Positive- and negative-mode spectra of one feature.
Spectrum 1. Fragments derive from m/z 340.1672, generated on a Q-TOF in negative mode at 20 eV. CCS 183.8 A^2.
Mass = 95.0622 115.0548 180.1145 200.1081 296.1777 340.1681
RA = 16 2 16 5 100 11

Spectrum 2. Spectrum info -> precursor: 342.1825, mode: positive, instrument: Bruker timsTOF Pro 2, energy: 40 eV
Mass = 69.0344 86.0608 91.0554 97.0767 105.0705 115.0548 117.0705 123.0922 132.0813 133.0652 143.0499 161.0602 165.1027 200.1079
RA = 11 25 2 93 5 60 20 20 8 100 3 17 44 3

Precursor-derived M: 341.1745 from 340.1672 as [M-H]-; 341.1752 from 342.1825 as [M+H]+.
1. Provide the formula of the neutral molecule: C19H23N3O3
2. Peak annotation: from the [M-H]- precursor, 296.1777 C18H22N3O-; 200.1081 C13H14NO-; 180.1145 C9H14N3O-; 95.0622 C5H7N2-
3. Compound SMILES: Cc1cc(C)n(C(C)CC(=O)NC2CC(C(=O)O)c3ccccc32)n1
